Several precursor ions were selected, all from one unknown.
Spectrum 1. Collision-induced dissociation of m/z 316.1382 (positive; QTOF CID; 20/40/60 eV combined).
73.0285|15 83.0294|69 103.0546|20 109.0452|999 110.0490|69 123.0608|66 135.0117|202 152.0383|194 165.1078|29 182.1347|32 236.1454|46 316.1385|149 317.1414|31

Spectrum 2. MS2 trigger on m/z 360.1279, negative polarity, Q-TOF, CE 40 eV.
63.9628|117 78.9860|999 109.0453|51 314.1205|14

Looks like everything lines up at 315.1309 from 316.1382 as [M+H]+; 315.1297 from 360.1279 as [M+HCOO]- neutral.
Neutral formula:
C15H22FNO3S
Give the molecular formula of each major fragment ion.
from the [M+HCOO]- precursor, 109.0453 C7H6F-; 78.9860 CH3O2S-; 63.9628 O2S-
Library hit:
N-[1-(4-fluorophenyl)-3-methylbutan-2-yl]-3-methanesulfonylpropanamide
Top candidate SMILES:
CC(C)C(Cc1ccc(F)cc1)NC(=O)CCS(C)(=O)=O
